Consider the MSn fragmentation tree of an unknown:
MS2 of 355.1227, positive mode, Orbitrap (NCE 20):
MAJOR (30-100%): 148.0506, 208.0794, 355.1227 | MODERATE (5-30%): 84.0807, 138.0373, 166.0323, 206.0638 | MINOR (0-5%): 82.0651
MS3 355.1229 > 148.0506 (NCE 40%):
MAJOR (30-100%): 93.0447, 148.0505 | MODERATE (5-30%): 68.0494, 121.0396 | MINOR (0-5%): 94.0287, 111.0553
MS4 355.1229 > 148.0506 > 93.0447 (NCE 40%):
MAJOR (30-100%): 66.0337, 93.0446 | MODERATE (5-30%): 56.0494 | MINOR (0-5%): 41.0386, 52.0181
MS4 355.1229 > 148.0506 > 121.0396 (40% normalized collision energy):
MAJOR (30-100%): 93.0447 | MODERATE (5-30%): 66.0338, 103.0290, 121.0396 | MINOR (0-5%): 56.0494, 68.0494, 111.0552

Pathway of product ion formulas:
C18H19N4O2S+ -(C11H13NOS)-> C7H6N3O+ -(C2HNO)-> C5H5N2+
C18H19N4O2S+ -(C11H13NOS)-> C7H6N3O+ -(CHN)-> C6H5N2O+
Question: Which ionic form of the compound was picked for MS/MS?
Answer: [M+H]+
Question: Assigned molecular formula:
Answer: C18H18N4O2S
Question: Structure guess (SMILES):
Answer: O=C(Cc1cccs1)N1CCC(n2cnc3ncccc3c2=O)CC1
